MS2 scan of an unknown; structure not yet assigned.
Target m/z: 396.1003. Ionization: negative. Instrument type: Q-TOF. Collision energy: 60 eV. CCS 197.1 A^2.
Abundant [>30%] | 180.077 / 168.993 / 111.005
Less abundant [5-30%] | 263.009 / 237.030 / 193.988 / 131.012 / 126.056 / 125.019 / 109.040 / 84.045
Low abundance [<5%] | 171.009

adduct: [M-H]-
precursor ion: C18H17F3N3O2S-
formula: C18H18F3N3O2S
groups: amide, lactam, benzene ring, thiazole, aryl fluoride
smiles: Cc1nc(NC(=O)C2(C)CCC(=O)NC2)sc1Cc1ccc(F)c(F)c1F
